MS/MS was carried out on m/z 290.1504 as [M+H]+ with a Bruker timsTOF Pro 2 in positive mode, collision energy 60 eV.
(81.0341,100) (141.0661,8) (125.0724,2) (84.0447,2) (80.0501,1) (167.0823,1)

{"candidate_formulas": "C10H22F3N3OS (-1.5 ppm), C15H19N3O3 (+1.7 ppm), C12H23ClF3NO (+3.8 ppm), C15H22ClF2N (+7.7 ppm); 19 CHNOPSFCl formulas within 10 ppm", "formula": "C15H19N3O3", "precursor_ion": "C15H20N3O3+", "name": "6-({cyclopropyl[(furan-2-yl)methyl]amino}methyl)-1,3-dimethyl-1,2,3,4-tetrahydropyrimidine-2,4-dione", "smiles": "Cn1c(CN(Cc2ccco2)C2CC2)cc(=O)n(C)c1=O"}
